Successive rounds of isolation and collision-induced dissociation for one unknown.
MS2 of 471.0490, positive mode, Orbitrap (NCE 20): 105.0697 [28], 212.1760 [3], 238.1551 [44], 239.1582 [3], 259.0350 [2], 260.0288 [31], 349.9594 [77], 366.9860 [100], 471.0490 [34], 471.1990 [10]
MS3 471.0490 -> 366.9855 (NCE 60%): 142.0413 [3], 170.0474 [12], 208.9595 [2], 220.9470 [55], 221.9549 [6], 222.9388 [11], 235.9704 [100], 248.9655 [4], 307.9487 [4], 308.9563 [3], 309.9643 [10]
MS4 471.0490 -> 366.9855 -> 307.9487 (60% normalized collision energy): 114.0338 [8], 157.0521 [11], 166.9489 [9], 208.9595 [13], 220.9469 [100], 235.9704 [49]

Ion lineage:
C21H20BrN4O2S+ -(C8H8)-> C13H12BrN4O2S+ -(C2H5NO)-> C11H7BrN3OS+
Question: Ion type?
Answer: [M+H]+
Question: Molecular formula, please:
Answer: C21H19BrN4O2S
Question: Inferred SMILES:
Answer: CC(NC(=O)CSc1nnc(-c2cc3cc(Br)ccc3o2)n1C)c1ccccc1
